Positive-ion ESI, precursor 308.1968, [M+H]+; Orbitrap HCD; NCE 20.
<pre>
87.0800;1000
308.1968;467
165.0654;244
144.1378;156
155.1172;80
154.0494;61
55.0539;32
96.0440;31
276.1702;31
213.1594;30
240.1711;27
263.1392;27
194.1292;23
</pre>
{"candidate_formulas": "C16H25N3O3 (-0.2 ppm), C14H27F2N3S (+0.5 ppm), C10H26N7O2P (+3.1 ppm); 7 CHNOPSFCl formulas within 5 ppm", "formula": "C16H25N3O3", "fragments": "276.1702 C15H22N3O2+; 165.0654 C8H9N2O2+; 144.1378 C8H18NO+; 96.0440 C5H6NO+; 87.0800 C5H11O+; 55.0539 C4H7+", "neutral_losses": "CH4O (methanol) to 276.1702", "groups": "amide, methoxy, piperidine", "smiles": "COCC(C)(C)C(=O)N1CCCC(c2noc(C3CC3)n2)C1"}
